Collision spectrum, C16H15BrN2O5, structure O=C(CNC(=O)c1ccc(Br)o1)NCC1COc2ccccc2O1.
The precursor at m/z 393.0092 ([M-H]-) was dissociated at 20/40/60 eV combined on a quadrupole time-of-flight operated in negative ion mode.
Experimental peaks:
109.0297 : 100, 78.9192 : 22, 247.0696 : 7, 99.0203 : 6, 108.0210 : 3
Collision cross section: 186.4
